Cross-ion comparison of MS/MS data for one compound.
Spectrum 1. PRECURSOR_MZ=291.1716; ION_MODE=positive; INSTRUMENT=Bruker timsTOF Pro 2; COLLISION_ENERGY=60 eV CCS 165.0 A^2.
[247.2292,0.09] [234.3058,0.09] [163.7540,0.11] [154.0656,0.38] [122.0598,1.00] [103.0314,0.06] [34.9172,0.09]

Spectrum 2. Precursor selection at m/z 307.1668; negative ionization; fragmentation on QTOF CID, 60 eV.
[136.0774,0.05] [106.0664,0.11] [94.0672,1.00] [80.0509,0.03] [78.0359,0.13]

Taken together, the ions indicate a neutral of 308.1749 from 291.1716 as [M+H-H2O]+; 308.1741 from 307.1668 as [M-H]-.
FORMULA	C16H24N2O4
FRAGMENTS	from the [M+H-H2O]+ precursor, 122.0598 C7H8NO+; 103.0314 C6H3N2+
SMILES	COC1CCCC(C(NC(=O)c2ccc(C)n2C)C(=O)O)C1
